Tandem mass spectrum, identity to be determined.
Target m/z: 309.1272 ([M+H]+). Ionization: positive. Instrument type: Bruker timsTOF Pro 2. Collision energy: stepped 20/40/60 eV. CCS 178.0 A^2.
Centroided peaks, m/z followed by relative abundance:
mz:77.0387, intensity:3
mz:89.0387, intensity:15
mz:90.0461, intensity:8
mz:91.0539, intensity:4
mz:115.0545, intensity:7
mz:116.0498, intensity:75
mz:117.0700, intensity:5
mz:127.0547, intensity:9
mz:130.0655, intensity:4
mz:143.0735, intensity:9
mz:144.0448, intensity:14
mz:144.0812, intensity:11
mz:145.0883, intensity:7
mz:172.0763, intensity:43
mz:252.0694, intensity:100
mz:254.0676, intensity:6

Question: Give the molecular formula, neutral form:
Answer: C15H20N2O3S
Question: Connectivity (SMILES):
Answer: CS(=O)(=O)N(Cc1ccc(C(=O)NC2CC2)cc1)C1CC1
